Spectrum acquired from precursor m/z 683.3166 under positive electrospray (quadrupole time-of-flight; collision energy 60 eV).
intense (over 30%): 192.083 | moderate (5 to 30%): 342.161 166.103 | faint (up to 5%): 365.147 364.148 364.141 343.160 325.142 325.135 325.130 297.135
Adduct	[2M+H]+
Formula	C19H20FN3O2
Fragments	342.161 C19H21FN3O2+, 166.103 C10H13FN+
Smiles	NC(=O)Cc1ccc(NC(=O)c2ccc(N3CCCC3)c(F)c2)cc1
Name	N-[4-(carbamoylmethyl)phenyl]-3-fluoro-4-(pyrrolidin-1-yl)benzamide
